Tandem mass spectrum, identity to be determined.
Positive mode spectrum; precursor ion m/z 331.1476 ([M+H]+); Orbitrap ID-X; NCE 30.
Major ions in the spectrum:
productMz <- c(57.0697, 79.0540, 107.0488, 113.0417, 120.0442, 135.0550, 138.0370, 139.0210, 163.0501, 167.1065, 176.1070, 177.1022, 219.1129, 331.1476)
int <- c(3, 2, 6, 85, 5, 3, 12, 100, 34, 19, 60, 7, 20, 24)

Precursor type [M+H]+; M(neutral) = 331.1476 - 1.0073 = 330.1403 Da.
Considering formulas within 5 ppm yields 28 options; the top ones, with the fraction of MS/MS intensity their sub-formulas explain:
C18H22N2O2S +0.4 ppm, 100%
C10H24ClFN6OS -0.5 ppm, 57%
C15H23FN2O3S -3.1 ppm, 100%
C16H27O3PS -4.6 ppm, 60%
Rather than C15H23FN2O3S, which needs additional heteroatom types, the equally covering C18H22N2O2S is selected (+0.4 ppm, RDBE 9).
Given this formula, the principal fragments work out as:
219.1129 C12H15N2O2+, loss of C6H8S
177.1022 C10H13N2O+, loss of C8H10OS
176.1070 C11H14NO+, loss of C7H9NOS
163.0501 C8H7N2O2+, loss of C10H16S
139.0210 C7H7OS+, loss of C11H16N2O
138.0370 C7H8NS+, loss of C11H15NO2
120.0442 C7H6NO+, loss of C11H17NOS
113.0417 C6H9S+, loss of C12H14N2O2
107.0488 C7H7O+, loss of C11H16N2OS
The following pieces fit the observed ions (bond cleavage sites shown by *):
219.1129 *C(=O)NN=Cc1cccc(OCCCC)c1
177.1022 *CCCOc1cccc(C=NN*)c1
176.1070 *N=Cc1cccc(OCCCC)c1
163.0501 *Oc1cccc(C=NNC(*)=O)c1
Correct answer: CCCCOc1cccc(C=NNC(=O)c2csc(C)c2C)c1 with formula C18H22N2O2S
The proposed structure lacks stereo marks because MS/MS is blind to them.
